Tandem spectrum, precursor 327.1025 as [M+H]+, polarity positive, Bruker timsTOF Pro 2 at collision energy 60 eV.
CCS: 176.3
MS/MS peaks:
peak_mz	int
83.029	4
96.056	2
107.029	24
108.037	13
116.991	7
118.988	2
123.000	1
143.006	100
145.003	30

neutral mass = 326.0946
precursor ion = C14H17ClFN4O2+
fragments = 143.006 C7H5ClF+, 108.037 C7H5F+, 107.029 C7H4F+
formula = C14H16ClFN4O2
rdbe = 8
groups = alcohol; urea; benzene ring; pyrazole; aryl fluoride; aryl chloride
smiles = CC(CO)NC(=O)Nc1ccnn1Cc1ccc(Cl)c(F)c1
name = 1-{1-[(4-chloro-3-fluorophenyl)methyl]-1H-pyrazol-5-yl}-3-[(2S)-1-hydroxypropan-2-yl]urea
